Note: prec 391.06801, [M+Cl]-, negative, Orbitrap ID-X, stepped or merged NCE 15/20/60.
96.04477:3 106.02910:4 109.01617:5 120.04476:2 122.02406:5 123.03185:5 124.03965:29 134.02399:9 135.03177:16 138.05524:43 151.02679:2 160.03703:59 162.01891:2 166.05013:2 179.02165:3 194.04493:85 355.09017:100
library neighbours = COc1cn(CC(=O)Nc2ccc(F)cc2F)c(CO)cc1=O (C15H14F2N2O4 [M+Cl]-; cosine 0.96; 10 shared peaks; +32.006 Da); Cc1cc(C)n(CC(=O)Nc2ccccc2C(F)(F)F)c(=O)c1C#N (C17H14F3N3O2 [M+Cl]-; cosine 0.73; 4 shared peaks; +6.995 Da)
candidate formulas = C11H21FN4O4S2 (-0.6 ppm), C16H15F3N2O4 (+0.6 ppm), C13H20Cl2F2N4O (+1.1 ppm), C27H13F (-4.3 ppm), C21H21ClOS (-4.4 ppm); 56 CHNOPSFCl formulas within 5 ppm
formula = C16H15F3N2O4
fragments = 355.09017 C16H14F3N2O4-; 194.04493 C9H8NO4-; 122.02406 C6H4NO2-
groups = amide, alcohol, methoxy, benzene ring, pyridine, trifluoromethyl
smiles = OCc1cc(=O)c(OC)cn1CC(=O)Nc1cccc(C(F)(F)F)c1
